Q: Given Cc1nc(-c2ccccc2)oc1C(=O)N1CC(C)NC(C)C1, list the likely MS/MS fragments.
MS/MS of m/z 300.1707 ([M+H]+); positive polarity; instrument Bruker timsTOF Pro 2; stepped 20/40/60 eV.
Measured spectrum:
MINOR, ≤ 5 %: 77.0391 [C6H5+], 89.0392, 141.1032 [C7H13N2O+]
MODERATE, 5–30 %: 104.0502, 158.0610 [C10H8NO+], 243.1137 [C14H15N2O2+], 283.1448 [C17H19N2O2+]
MAJOR, > 30 %: 130.0662 [C9H8N+], 186.0557 [C11H8NO2+], 300.1709 [C17H22N3O2+]
CCS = 180.0
